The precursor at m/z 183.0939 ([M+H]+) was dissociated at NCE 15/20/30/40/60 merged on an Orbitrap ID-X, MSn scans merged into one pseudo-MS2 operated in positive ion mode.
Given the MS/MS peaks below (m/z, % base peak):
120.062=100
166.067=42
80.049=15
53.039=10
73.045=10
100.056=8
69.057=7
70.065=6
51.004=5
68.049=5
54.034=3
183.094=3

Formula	C6H12F2N2O2
Smiles	NCCCC(N)(C(=O)O)C(F)F
Name	Eflornithine
